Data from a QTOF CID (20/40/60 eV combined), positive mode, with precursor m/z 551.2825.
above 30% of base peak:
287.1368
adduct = [2M+Na]+
formula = C14H20N2O3
fragments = 287.1368 C14H20N2NaO3+
